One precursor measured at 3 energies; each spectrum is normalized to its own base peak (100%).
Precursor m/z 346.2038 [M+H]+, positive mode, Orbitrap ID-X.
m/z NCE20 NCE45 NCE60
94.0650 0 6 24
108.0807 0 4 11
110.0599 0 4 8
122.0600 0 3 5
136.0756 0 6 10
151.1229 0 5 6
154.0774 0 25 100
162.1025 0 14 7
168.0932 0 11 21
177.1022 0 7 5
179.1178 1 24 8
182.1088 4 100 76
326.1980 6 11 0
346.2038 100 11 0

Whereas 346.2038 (C18H25FN5O+) is the most intense fragment under gentle conditions, 154.0774 (C7H9FN3+) prevails under harsh ones.
FORMULA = C18H24FN5O
SMILES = C1CN(Cc2ccn(C)c(=O)c2)CCCN1c1ncnc(CC)c1F
NAME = 4-{[4-(6-ethyl-5-fluoropyrimidin-4-yl)-1,4-diazepan-1-yl]methyl}-1-methyl-1,2-dihydropyridin-2-one
